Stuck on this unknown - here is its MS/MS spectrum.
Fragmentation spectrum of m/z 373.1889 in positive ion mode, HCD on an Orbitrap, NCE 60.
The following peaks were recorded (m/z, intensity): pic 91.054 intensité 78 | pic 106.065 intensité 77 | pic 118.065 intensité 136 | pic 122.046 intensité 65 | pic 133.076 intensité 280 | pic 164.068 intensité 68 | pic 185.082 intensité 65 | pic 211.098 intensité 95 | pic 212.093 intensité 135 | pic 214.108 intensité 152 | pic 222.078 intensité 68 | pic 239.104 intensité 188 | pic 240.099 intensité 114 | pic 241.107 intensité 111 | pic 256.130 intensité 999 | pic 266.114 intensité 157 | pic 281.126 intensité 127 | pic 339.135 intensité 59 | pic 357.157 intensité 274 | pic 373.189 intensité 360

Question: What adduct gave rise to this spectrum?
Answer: [M+H]+
Question: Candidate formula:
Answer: C20H20N8
Question: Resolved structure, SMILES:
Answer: Cc1ccc(Nc2nc3c(N)nnc(N)c3nc2Nc2ccc(C)cc2)cc1
Question: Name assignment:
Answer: GNF-Pf-285
